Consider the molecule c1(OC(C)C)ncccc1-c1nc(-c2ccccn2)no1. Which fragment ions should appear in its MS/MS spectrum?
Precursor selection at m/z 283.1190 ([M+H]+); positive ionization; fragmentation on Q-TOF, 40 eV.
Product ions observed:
strong (>30%): 122.024 120.056 [C6H6N3+] 94.029 [C5H4NO+]
medium (5-30%): 78.034 [C5H4N+]
